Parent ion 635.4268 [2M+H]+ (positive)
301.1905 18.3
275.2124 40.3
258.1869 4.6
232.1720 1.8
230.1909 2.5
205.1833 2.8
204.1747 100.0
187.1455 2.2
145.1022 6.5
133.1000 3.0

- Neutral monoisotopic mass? 317.2103
- Top-ranked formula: C18H27N3O2
- Substructures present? amide; urea; benzene ring; pyrrolidine
- Enter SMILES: C(=O)(C(C)NC(N)=O)N1CCC(Cc2ccc(C(C)C)cc2)C1
- Instrument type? Bruker timsTOF Pro 2
- Collision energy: 60 eV
- Collision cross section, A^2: 244.5
